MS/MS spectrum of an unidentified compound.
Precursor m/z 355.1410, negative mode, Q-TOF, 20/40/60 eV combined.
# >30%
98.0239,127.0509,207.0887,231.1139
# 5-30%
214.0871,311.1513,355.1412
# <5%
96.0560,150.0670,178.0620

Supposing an [M-H]- ion, M works out to 355.1410 + 1.0073 = 356.1483 Da.
Got 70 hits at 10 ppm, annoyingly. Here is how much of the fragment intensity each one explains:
C18H20N4O4 -0.5 ppm, 100%
C13H21ClN8O2 +1.9 ppm, 100%
C12H21N8O3P +2.4 ppm, 100%
C11H20N10O2S -2.4 ppm, 100%
C15H21FN4O5 -3.7 ppm, 100%
Rather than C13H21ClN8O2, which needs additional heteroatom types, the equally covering C18H20N4O4 is selected (-0.5 ppm, RDBE 11).
Fragment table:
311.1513 C17H19N4O2-, loss of carbon dioxide (CO2)
231.1139 C13H15N2O2-, loss of C5H4N2O2
214.0871 C13H12NO2-, loss of C5H7N3O2
207.0887 C9H11N4O2-, loss of C9H8O2
178.0620 C8H8N3O2-, loss of C10H11NO2
127.0509 C5H7N2O2-, loss of C13H12N2O2
98.0239 C4H4NO2-, loss of C14H15N3O2
This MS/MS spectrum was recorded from c1ccccc1CCN1CC(C(=O)Nc2ccn(CC(=O)O)n2)CC1=O, which has the formula C18H20N4O4.
